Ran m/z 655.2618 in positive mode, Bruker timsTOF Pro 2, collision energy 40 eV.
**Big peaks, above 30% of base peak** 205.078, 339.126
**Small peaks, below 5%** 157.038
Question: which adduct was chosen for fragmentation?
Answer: [2M+Na]+
Question: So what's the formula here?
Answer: C16H20N4OS
Question: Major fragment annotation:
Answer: 339.126 C16H20N4NaOS+; 205.078 C9H14N2NaS+
Question: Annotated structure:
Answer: c1nccc(C)c1NC(=O)NCC1CCCc2sc(C)nc21
